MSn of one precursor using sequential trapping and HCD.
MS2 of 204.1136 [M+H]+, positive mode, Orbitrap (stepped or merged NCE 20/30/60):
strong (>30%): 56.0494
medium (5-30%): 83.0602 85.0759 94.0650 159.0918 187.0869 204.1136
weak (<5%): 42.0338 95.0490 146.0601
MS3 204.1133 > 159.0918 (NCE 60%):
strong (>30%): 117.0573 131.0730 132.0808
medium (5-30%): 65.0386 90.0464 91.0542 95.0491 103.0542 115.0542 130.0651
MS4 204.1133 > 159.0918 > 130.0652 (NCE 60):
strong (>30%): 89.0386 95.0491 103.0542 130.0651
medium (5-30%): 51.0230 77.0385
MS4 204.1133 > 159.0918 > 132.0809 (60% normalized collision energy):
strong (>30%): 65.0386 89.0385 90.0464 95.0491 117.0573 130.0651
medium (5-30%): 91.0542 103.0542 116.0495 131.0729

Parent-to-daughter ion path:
C11H14N3O+ -(CH3NO)-> C10H11N2+ -(CH3N)-> C9H8N+
C11H14N3O+ -(CH3NO)-> C10H11N2+ -(CHN)-> C9H10N+
formula	C11H13N3O
name	4-Aminoantipyrine
smiles	Cc1c(N)c(=O)n(-c2ccccc2)n1C
